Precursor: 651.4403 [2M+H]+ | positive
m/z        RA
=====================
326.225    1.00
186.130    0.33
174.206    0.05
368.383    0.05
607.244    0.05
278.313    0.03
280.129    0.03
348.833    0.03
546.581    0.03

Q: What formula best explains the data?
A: C20H27N3O
Q: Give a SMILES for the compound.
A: C(N)C1CCC(NC(=O)N2C3C=C(c4ccccc4)CC2CC3)C1
Q: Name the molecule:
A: N-[3-(aminomethyl)cyclopentyl]-3-phenyl-8-azabicyclo[3.2.1]oct-2-ene-8-carboxamide
Q: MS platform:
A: Bruker timsTOF Pro 2
Q: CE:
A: stepped 20/40/60 eV
Q: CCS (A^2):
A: 254.7
